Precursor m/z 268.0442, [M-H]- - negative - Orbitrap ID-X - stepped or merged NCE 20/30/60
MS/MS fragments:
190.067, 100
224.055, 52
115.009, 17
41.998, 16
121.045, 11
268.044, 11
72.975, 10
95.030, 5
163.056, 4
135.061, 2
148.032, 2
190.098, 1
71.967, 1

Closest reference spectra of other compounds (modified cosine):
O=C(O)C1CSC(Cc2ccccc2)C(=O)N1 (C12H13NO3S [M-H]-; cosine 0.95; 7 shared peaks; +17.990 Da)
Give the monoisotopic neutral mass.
269.0522
Formula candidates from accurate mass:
C8H11N7S2 (-1.0 ppm), C15H11NO2S (+1.6 ppm), C10H14F3NS2 (-1.9 ppm), C12H12FNO3S (-2.7 ppm), C6H11F4NO6 (-2.9 ppm); 14 CHNOPSFCl formulas within 5 ppm
Formula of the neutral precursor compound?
C12H12FNO3S
Groups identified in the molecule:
carboxylic acid; lactam; thioether; benzene ring; aryl fluoride
Any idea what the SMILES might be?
c1cc(F)ccc1CC1SCC(C(=O)O)NC1=O
